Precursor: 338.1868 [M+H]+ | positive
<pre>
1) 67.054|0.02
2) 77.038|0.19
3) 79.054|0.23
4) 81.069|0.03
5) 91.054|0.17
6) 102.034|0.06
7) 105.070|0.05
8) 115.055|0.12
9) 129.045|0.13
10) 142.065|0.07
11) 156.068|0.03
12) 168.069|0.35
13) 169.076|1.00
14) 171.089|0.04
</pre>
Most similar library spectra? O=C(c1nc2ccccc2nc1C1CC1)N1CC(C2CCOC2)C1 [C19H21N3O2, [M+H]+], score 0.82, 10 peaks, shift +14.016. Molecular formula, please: C20H23N3O2. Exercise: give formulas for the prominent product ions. 169.076 C11H9N2+, 168.069 C11H8N2+, 79.054 C6H7+. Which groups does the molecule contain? amide, benzene ring. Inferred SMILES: O=C(NC1CCOC(C2CC2)C1)c1nc2ccccc2nc1C1CC1. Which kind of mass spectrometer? Bruker timsTOF Pro 2. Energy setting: 60 eV. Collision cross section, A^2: 191.4.
